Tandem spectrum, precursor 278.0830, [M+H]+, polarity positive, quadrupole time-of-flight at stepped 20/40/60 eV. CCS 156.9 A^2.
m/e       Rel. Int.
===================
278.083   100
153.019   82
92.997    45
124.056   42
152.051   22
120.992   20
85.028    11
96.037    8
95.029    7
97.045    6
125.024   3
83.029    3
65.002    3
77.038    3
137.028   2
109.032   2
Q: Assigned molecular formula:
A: C14H12FNO4
Q: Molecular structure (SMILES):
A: COC(=O)c1coc(C(=O)N(C)c2ccc(F)cc2)c1
